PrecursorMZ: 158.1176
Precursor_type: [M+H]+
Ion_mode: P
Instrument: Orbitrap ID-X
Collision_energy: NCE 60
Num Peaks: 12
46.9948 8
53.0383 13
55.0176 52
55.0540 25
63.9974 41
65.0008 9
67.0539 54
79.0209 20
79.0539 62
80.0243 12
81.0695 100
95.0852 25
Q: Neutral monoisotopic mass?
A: 157.1103
Q: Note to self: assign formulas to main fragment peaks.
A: 95.0852 C7H11+; 81.0695 C6H9+; 79.0539 C6H7+; 67.0539 C5H7+; 55.0540 C4H7+; 55.0176 C3H3O+; 53.0383 C4H5+
Q: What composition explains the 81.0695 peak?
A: C6H9+
Q: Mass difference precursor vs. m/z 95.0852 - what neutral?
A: CH5NO2
Q: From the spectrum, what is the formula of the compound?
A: C8H15NO2
Q: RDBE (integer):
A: 2
Q: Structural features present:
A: carboxylic acid; primary amine
Q: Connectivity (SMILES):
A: C(N)C1(CC(=O)O)CCCC1
Q: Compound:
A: Gababutin
